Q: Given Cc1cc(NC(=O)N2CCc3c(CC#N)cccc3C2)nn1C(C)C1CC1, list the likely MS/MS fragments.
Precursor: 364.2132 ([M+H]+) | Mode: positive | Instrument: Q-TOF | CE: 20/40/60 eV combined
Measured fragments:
intense, above 30% of base peak: m/z 124.051 [C5H6N3O+], 173.108 [C11H13N2+], 192.114 [C10H14N3O+], 296.151 [C16H18N5O+], 364.214 [C21H26N5O+]
moderate, 5-30%: m/z 129.070 [C10H9+], 144.081 [C10H10N+], 146.097 [C10H12N+]
